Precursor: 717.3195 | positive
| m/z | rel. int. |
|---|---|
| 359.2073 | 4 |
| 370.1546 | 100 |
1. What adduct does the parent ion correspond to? [2M+Na]+
2. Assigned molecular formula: C18H22FN3O3
3. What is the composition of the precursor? C36H44F2N6NaO6+
4. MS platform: Bruker timsTOF Pro 2
5. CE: 40 eV
6. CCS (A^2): 267.4
